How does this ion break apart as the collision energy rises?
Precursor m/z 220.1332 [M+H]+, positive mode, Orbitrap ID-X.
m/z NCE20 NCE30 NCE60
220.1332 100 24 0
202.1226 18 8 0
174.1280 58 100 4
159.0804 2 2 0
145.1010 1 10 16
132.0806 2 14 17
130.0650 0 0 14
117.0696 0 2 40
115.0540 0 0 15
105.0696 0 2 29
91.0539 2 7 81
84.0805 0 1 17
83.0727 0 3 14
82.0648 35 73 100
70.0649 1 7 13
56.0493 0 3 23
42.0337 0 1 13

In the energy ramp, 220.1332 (C13H18NO2+) starts as the base peak and 82.0648 (C5H8N+) ends as it.
1. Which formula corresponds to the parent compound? C13H17NO2
2. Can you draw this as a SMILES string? N1CCC(C(C(=O)O)c2ccccc2)CC1
3. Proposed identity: a-Phenyl-4-piperidineacetic acid
